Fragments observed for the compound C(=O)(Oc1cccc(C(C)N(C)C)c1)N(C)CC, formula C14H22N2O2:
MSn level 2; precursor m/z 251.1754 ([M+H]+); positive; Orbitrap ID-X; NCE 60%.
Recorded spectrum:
* 46.0650 -> 284,
* 58.0286 -> 999,
* 86.0598 -> 565
